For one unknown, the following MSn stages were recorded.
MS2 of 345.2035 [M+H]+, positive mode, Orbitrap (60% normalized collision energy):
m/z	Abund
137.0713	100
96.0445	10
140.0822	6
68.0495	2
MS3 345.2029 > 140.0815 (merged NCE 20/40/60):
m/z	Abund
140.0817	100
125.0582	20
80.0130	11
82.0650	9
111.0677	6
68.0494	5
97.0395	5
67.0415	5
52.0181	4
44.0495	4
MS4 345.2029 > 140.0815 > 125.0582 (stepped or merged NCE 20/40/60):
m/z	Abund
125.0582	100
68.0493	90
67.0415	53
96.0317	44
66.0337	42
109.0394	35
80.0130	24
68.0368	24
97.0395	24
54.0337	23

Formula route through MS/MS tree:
C17H25N6O2+ -(C11H15N3O)-> C6H10N3O+ -(CH3)-> C5H7N3O+
Chemical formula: C17H24N6O2
Q: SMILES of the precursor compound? Cc1nn(C)c(C)c1C(=O)N1CCC(Oc2ccc(N(C)C)nn2)C1
